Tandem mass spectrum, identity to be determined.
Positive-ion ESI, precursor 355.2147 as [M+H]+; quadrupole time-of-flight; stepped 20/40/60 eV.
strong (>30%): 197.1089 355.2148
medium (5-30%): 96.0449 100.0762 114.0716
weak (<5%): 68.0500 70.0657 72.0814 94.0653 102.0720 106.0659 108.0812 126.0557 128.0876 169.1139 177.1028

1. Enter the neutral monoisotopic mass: 354.2067
2. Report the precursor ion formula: C17H28FN4O3+
3. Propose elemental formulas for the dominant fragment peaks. 197.1089 C10H14FN2O+; 114.0716 C6H9FN+; 100.0762 C5H10NO+; 96.0449 C5H6NO+; 70.0657 C4H8N+
4. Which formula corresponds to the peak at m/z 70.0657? C4H8N+
5. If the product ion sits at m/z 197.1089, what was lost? C7H14N2O2
6. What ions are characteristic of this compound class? 100.0762 = methylene-morpholinium, 70.0657 = pyrrolinium (proline/pyrrolidine immonium)
7. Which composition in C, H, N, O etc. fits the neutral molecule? C17H27FN4O3
8. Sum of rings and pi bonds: 6
9. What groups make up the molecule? amide; tertiary amine; morpholine; pyrrolidine
10. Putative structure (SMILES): C1(CN(C)C(=O)C2CN(C)CCO2)CC(F)CN1Cc1cc(C)no1
